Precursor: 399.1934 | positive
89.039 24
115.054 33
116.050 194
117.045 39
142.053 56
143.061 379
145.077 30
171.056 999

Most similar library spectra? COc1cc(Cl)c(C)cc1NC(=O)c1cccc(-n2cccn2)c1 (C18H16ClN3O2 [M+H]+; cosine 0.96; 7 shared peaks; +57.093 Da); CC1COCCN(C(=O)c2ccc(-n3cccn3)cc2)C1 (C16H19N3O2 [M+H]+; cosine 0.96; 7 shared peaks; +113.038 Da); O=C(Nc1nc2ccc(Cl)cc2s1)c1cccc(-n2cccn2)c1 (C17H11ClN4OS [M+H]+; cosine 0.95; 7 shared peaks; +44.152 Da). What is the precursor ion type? [M+H]+. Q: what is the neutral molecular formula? C23H22N6O. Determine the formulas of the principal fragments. 171.056 C10H7N2O+, 145.077 C9H9N2+, 143.061 C9H7N2+, 142.053 C9H6N2+, 117.045 C7H5N2+. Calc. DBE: 16. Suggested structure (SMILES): O=C(Nc1cccc(-c2nnc3n2CCCCC3)c1)c1ccc(-n2cccn2)cc1. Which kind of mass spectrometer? Bruker timsTOF Pro 2. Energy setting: 60 eV. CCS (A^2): 207.5.
